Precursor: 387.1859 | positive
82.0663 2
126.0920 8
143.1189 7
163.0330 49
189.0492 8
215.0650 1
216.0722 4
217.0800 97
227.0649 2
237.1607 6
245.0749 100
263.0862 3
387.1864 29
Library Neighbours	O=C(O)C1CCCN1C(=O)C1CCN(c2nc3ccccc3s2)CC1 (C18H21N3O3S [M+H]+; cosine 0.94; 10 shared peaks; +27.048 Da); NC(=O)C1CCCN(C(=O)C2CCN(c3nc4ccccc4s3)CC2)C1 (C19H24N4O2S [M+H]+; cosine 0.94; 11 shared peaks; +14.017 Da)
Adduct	[M+H]+
Candidate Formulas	C20H26N4O2S (+2.5 ppm), C13H26F3N6O2P (-5.4 ppm), C12H24F6N4O3 (+8.7 ppm); 93 CHNOPSFCl formulas within 10 ppm
Formula	C20H26N4O2S
Fragments	245.0749 C13H13N2OS+, 237.1607 C13H21N2O2+, 217.0800 C12H13N2S+, 216.0722 C12H12N2S+, 189.0492 C10H9N2S+, 163.0330 C8H7N2S+, 143.1189 C7H15N2O+, 126.0920 C7H12NO+
Groups	amide; benzene ring; piperidine; thiazole
Smiles	NC(=O)CC1CCN(C(=O)C2CCN(c3nc4ccccc4s3)CC2)CC1
Instrument	Bruker timsTOF Pro 2
Collision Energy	40 eV
Ccs	182.7
